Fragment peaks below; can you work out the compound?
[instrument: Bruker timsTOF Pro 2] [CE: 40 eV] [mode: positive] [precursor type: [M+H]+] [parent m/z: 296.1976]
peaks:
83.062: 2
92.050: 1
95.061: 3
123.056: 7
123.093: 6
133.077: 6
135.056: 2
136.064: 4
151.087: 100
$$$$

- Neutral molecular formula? C15H25N3O3
- Write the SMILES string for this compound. C1CC(C(O)CNC(=O)c2c(C)n[nH]c2C(C)C)CCO1
